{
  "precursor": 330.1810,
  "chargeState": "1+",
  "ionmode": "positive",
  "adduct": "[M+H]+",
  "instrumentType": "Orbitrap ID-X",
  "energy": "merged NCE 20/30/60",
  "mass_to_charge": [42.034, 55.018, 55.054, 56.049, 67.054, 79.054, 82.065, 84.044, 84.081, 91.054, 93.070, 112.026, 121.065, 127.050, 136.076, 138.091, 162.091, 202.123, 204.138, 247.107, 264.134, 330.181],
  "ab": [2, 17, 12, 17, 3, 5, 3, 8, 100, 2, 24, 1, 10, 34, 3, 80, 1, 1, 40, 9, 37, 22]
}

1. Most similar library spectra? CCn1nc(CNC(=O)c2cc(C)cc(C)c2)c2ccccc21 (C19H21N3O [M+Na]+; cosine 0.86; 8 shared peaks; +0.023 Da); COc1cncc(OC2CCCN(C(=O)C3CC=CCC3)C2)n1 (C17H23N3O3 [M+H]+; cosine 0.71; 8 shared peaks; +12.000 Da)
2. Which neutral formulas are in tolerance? C18H23N3O3 (-0.7 ppm), C11H23N9OS (-2.7 ppm), C13H23F4N3O2 (+3.3 ppm), C13H26F3N3OS (-3.5 ppm); 17 CHNOPSFCl formulas within 5 ppm
3. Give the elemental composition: C18H23N3O3
4. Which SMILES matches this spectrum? COc1cnc(OC2CCN(C(=O)C3CC4C=CC3C4)CC2)nc1
